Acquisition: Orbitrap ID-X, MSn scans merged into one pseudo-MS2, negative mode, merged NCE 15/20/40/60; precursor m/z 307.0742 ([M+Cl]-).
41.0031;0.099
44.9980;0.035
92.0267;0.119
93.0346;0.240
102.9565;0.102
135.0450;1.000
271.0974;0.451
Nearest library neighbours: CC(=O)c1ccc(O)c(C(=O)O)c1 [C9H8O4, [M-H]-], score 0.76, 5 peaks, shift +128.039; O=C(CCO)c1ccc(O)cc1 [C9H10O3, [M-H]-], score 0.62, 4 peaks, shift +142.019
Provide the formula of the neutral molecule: C16H16O4
Give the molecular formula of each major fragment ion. 271.0974 C16H15O4-; 135.0450 C8H7O2-; 93.0346 C6H5O-; 92.0267 C6H4O-; 41.0031 C2HO-
Neutral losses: ClH (hydrogen chloride) to 271.0974
Chemotaxonomic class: Linear 1,3-diarylpropanoids
Anyone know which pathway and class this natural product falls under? Shikimates and Phenylpropanoids / Flavonoids / Chalcones
What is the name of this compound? Loureirin C
Can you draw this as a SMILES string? O=C(CCc1ccc(O)cc1OC)c1ccc(O)cc1
Which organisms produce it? Dracaena draco, Dracaena cochinchinensis, among others
